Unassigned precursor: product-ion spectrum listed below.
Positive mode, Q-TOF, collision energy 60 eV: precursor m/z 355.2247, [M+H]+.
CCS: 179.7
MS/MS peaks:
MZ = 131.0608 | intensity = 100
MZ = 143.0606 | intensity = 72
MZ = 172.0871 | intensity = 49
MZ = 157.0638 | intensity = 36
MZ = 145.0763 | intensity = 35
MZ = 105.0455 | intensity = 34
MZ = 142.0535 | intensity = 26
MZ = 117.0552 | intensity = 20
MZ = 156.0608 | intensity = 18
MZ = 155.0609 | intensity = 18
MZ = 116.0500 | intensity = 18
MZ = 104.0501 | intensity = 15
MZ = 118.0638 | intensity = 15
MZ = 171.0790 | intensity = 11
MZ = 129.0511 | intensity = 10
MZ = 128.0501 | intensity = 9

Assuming [M+H]+, subtracting the adduct gives 355.2247 - 1.0073 = 354.2174 Da for the neutral.
The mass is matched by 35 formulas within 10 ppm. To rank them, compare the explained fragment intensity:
C19H26N6O +1.7 ppm, 87%
C16H27FN6O2 -1.5 ppm, 57%
C17H31N4O2P -2.9 ppm, 57%
C16H30N6OS -7.8 ppm, 45%
C19H31FN2OS +9.3 ppm, 45%
In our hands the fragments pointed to C19H26N6O: +1.7 ppm, RDBE 10.
Going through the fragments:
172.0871 C10H10N3+, loss of C9H17N3O
155.0609 C10H7N2+, loss of C9H20N4O
143.0606 C9H7N2+, loss of C10H20N4O
142.0535 C9H6N2+, loss of C10H21N4O
131.0608 C8H7N2+, loss of C11H20N4O
105.0455 C6H5N2+, loss of C13H22N4O
104.0501 C7H6N+, loss of C12H21N5O
Fragment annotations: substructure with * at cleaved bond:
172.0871 *Cc1cn(C)nc1-c1cccnc1
It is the C19H26N6O compound drawn as CC(C)N1C(=O)NC2CN(Cc3cn(C)nc3-c3cccnc3)CCC21.
